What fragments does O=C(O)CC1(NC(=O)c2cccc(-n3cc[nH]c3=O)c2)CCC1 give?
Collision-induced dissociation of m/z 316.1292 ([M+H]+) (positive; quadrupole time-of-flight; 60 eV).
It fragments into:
|| mz || Intensity ||
|| 77.039 || 101 ||
|| 78.035 || 26 ||
|| 89.039 || 291 ||
|| 90.034 || 20 ||
|| 104.050 || 339 ||
|| 106.029 || 22 ||
|| 116.050 || 910 ||
|| 131.061 || 321 ||
|| 132.045 || 140 ||
|| 158.046 || 30 ||
|| 159.056 || 1000 ||
|| 186.067 || 20 ||
|| 187.051 || 91 ||
Collision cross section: 172.9
